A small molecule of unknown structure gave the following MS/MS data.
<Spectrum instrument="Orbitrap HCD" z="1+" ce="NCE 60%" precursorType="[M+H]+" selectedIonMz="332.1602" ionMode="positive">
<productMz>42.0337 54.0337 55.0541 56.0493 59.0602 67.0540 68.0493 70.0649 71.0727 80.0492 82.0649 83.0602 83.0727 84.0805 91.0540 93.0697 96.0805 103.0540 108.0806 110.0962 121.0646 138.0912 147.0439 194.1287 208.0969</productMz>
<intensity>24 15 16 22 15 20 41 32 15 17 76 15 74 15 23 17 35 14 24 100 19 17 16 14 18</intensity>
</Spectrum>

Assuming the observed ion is [M+H]+, M is 332.1602 - 1.0073 = 331.1529 Da.
22 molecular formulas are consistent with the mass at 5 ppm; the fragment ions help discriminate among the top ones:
C17H21N3O4 -0.9 ppm, 100%
C11H22N7O3P +2.3 ppm, 100%
C10H21N9O2S -2.9 ppm, 100%
C10H18FN9O3 +3.8 ppm, 100%
Fragment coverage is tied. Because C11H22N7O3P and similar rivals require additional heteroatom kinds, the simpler C17H21N3O4 is chosen (-0.9 ppm; RDBE 9).
Explaining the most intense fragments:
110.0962 C7H12N+, loss of C10H10N2O4
96.0805 C6H10N+, loss of C11H12N2O4
83.0727 C5H9N+, loss of C12H13N2O4
82.0649 C5H8N+, loss of C12H14N2O4
68.0493 C4H6N+, loss of C13H16N2O4
Which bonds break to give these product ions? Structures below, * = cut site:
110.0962 *CCN1CCCC(*)C1
96.0805 *CN1CCCC(*)C1
83.0727 *C1CCCN(*)C1
82.0649 *C1CCCN(*)C1
Structure: n1c(C)noc1C1CCCN(CCOc2cccc(C(=O)O)c2)C1 (C17H21N3O4).
